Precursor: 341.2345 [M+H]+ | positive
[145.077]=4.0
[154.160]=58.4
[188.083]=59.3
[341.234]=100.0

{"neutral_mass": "340.2263", "candidate_formulas": "C20H28N4O (+2.7 ppm), C15H28F4N4 (+6.5 ppm), C17H32N4OS (-7.2 ppm), C13H33N4O4P (+9.6 ppm); 20 CHNOPSFCl formulas within 10 ppm", "formula": "C20H28N4O", "fragments": "188.083 C10H10N3O+; 154.160 C10H20N+; 145.077 C9H9N2+", "rdbe": "9", "smiles": "CC1(C)CC2CC(C)(CN2C(=O)NCCc2nc3ccccc3[nH]2)C1", "instrument": "Bruker timsTOF Pro 2", "collision_energy": "20 eV", "ccs": "186.2"}
